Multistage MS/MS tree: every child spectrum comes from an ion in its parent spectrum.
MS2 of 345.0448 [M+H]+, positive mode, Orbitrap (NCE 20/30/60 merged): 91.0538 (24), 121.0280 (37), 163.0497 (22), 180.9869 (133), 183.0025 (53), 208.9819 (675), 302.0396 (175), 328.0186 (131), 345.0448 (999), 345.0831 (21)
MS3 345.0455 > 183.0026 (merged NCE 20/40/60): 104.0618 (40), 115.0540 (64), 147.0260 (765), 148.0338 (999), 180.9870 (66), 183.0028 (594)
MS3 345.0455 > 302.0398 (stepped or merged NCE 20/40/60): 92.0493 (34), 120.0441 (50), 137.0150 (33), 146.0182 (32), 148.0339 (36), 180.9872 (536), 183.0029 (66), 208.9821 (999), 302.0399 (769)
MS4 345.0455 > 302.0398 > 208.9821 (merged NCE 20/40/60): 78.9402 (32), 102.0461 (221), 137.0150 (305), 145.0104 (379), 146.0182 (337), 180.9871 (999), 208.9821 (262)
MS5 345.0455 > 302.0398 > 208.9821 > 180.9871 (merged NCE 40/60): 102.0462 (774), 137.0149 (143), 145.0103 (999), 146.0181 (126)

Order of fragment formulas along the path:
C17H14ClN2O2S+ -(C8H6N2O2)-> C9H8ClS+
C17H14ClN2O2S+ -(CHNO)-> C16H13ClNOS+ -(C6H7N)-> C10H6ClOS+ -(CO)-> C9H6ClS+
Based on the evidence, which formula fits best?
C17H13ClN2O2S
Assigned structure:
Cc1ccc2c(Cl)c(C(=O)Nc3ccc(C(N)=O)cc3)sc2c1
